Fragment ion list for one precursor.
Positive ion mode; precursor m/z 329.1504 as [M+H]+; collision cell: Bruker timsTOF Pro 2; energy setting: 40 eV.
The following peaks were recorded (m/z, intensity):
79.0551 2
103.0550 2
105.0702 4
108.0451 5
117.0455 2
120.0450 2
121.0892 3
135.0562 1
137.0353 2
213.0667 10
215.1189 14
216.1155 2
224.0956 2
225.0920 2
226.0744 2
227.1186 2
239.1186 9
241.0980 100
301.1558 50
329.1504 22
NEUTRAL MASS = 328.1423
PRECURSOR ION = C18H21N2O4+
FRAGMENTS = 301.1558 C17H21N2O3+; 241.0980 C14H13N2O2+; 239.1186 C15H15N2O+; 215.1189 C13H15N2O+; 213.0667 C12H9N2O2+
NEUTRAL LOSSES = CO (carbon monoxide) to 301.1558; C4H8O2 (C4H8O2) to 241.0980
FORMULA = C18H20N2O4
RDBE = 10
GROUPS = amide, benzene ring, pyridine
SMILES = c1(Oc2ccc(NC(=O)C3COCCO3)cn2)cccc(CC)c1
